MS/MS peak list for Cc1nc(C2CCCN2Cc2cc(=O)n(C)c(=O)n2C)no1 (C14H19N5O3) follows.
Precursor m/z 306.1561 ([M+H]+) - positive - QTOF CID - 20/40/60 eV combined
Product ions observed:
{"peaks": {"70.0651": [2, "C4H8N+"], "96.0446": [4, "C5H6NO+"], "106.0656": 2, "108.0813": 2, "124.0769": [5, "C7H10NO+"], "125.0714": [47, "C6H9N2O+"], "137.1077": 7, "153.0664": [15, "C7H9N2O2+"], "165.1027": 3, "222.1240": [100, "C11H16N3O2+"], "306.1562": [2, "C14H20N5O3+"]}}
Ion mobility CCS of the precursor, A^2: 168.2
